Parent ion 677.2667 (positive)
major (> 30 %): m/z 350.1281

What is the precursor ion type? [2M+Na]+. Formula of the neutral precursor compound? C18H18FN3O2. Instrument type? Bruker timsTOF Pro 2. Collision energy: 20 eV. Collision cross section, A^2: 254.7.
